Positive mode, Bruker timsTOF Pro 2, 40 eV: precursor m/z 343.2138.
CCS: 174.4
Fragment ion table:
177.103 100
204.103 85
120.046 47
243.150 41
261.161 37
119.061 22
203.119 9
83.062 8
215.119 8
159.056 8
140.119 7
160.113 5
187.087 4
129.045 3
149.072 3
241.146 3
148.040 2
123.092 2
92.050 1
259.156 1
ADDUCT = [M+H]+
FORMULA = C19H26N4O2
SMILES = N(C(=O)C(C)(C)C)c1ccccc1C(=O)NCCCn1ccnc1C
NAME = 2-(2,2-dimethylpropanamido)-N-[3-(2-methyl-1H-imidazol-1-yl)propyl]benzamide
